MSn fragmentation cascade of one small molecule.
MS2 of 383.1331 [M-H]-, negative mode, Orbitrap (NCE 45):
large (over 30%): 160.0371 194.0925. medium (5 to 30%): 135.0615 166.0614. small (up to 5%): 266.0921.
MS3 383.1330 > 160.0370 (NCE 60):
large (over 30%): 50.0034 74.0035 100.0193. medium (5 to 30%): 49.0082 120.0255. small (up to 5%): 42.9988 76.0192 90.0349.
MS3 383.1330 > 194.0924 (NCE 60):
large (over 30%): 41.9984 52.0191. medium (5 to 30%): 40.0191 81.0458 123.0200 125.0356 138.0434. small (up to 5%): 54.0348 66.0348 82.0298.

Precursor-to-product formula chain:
C17H18F3N4O3- -(C10H13N3O3)-> C7H5F3N-
FORMULA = C17H19F3N4O3
SMILES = CN1C(=O)NC2(CCN(CC(=O)Nc3ccccc3C(F)(F)F)CC2)C1=O
